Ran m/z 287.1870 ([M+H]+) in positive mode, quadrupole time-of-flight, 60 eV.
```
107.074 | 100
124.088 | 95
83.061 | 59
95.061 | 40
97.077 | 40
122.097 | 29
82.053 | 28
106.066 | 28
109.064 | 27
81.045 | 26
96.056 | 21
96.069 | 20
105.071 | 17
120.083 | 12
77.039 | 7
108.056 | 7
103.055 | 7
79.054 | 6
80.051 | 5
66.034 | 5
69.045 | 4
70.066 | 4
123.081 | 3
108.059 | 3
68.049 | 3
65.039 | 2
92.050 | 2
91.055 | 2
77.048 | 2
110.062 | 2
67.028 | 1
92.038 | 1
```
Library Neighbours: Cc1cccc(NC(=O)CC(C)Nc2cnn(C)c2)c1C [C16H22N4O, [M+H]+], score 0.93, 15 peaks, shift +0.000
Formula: C16H22N4O
Precursor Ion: C16H23N4O+
Rdbe: 8
Smiles: Cc1ccc(NC(=O)CC(C)Nc2cnn(C)c2)c(C)c1
